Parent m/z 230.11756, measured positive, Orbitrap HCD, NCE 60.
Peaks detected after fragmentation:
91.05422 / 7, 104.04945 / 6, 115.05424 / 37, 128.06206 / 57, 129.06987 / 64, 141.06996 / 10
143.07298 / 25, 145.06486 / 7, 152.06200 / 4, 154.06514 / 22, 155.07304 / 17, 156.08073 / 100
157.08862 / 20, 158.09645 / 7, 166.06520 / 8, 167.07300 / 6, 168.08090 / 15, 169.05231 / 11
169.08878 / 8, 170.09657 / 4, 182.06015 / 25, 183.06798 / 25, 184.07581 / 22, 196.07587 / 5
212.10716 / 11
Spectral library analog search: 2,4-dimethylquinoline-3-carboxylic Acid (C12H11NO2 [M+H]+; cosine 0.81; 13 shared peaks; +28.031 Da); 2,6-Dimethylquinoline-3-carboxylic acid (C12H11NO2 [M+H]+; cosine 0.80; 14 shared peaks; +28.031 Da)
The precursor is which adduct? [M+H]+
Mass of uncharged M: 229.1103
What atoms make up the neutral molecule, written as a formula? C14H15NO2
Major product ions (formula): 183.06798 C12H9NO+, 182.06015 C12H8NO+, 156.08073 C11H10N+, 154.06514 C11H8N+, 143.07298 C10H9N+
Hydrogen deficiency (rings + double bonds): 8
Groups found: carboxylic acid, benzene ring
Translate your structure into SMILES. C(=O)(O)c1c(-c2ccccc2)cn(CC)c1C
